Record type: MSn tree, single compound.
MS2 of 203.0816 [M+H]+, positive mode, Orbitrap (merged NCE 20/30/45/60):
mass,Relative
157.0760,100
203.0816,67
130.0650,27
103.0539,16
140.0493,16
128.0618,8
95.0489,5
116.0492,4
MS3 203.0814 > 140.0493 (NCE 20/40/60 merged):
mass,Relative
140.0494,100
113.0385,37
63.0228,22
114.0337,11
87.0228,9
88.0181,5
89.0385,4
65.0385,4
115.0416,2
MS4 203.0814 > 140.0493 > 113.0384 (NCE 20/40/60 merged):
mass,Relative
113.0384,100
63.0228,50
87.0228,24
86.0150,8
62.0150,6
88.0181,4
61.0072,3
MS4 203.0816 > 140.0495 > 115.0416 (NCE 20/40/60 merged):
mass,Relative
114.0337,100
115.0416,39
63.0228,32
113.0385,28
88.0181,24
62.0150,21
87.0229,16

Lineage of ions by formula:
C11H11N2O2+ -(CH5NO2)-> C10H6N+ -(CHN)-> C9H5+
C11H11N2O2+ -(CH5NO2)-> C10H6N+ -(C2H)-> C8H5N+
{"formula": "C11H10N2O2", "smiles": "O=C(O)Cc1cn[nH]c1-c1ccccc1"}
